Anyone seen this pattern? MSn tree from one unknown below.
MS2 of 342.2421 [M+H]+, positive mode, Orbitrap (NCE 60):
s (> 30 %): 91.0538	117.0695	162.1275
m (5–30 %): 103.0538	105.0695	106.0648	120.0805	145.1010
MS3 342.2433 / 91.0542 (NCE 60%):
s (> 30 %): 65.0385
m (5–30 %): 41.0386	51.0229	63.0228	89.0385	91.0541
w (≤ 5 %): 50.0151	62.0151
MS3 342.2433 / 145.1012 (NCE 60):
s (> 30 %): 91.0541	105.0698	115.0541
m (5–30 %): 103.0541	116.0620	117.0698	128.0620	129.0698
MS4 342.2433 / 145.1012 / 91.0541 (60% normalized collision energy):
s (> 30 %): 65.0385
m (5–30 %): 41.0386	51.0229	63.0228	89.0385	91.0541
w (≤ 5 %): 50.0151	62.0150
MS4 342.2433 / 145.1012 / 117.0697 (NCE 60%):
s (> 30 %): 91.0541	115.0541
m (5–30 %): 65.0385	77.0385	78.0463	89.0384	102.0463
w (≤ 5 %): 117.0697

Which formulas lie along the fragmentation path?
C22H32NO2+, minus C15H25NO2 gives C7H7+
C22H32NO2+, minus C11H19NO2 gives C11H13+, minus C4H6 gives C7H7+
C22H32NO2+, minus C11H19NO2 gives C11H13+, minus C2H4 gives C9H9+
Q: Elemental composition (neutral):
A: C22H31NO2
Q: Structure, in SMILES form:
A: CCCC(NC(CCC)C(O)c1ccccc1)C(O)c1ccccc1
